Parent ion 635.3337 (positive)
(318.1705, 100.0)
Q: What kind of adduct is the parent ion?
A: [2M+H]+
Q: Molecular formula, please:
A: C18H23NO4
Q: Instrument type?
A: Bruker timsTOF Pro 2
Q: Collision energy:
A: 40 eV
Q: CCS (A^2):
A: 254.6
